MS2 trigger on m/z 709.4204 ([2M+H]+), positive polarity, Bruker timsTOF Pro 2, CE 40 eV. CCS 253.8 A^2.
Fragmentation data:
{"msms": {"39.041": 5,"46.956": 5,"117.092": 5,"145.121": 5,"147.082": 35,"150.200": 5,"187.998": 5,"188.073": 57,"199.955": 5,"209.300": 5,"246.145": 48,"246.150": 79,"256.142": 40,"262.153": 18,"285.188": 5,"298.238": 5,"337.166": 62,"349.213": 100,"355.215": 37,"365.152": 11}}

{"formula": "C20H26N4O2", "groups": "methoxy; tertiary amine; benzene ring; pyrrolidine", "smiles": "N1(CC=Cc2ccccc2OC)CC(OC)CC1c1nnc2n1CCC2"}
